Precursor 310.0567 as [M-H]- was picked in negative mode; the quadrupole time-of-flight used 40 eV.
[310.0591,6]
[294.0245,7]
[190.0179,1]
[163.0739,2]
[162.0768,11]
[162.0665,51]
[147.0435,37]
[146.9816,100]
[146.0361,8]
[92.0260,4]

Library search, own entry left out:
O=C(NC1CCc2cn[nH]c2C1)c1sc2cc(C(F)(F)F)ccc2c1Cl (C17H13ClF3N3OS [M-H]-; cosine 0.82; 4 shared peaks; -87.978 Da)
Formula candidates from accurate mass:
C15H10FN5S (-0.4 ppm), C14H12ClF2N3O (+0.9 ppm), C17H11ClFN3 (+4.6 ppm), C13H17Cl2F2NO (-5.0 ppm), C14H15ClFN3S (-6.3 ppm); 56 CHNOPSFCl formulas within 10 ppm
Candidate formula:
C14H12ClF2N3O
Which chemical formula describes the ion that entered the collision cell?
C14H11ClF2N3O-
Assigned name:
2-chloro-4,5-difluoro-N-[2-(propan-2-yl)pyrimidin-5-yl]benzamide
What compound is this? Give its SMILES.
CC(C)c1ncc(NC(=O)c2cc(F)c(F)cc2Cl)cn1
